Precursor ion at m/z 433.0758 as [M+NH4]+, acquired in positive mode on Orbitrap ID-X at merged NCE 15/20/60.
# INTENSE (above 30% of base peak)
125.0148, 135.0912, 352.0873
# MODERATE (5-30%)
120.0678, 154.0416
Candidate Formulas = C16H18ClN3O4S2 (-1.8 ppm), C20H4F3N7O (-2.3 ppm), C14H17ClF3N3O2S2 (+4.1 ppm), C18H6FN9OS (+4.7 ppm); 123 CHNOPSFCl formulas within 5 ppm
Formula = C16H18ClN3O4S2
Diagnostic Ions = 125.0148 = chlorobenzyl
Smiles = CN1c2ccccc2N(CCNS(=O)(=O)Cc2ccc(Cl)cc2)S1(=O)=O
